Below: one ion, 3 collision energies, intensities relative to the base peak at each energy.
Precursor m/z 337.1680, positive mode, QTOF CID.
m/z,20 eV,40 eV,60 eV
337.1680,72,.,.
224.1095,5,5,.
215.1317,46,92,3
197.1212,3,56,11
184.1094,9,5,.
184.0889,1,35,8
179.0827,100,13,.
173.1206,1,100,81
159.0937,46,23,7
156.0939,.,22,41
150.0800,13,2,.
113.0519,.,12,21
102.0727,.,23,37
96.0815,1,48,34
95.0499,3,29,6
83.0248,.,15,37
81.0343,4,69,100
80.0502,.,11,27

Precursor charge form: [M+H]+. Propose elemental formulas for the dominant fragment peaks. 215.1317 C9H16FN4O+; 197.1212 C9H14FN4+; 184.0889 C8H11FN3O+; 173.1206 C7H14FN4+; 159.0937 C7H12FN2O+; 156.0939 C7H11FN3+; 102.0727 C5H9FN+; 96.0815 C6H10N+. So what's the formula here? C16H21FN4O3. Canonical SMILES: c1(C)nnc(N2CC(F)CC2CN(C)C(=O)CCc2ccco2)o1.
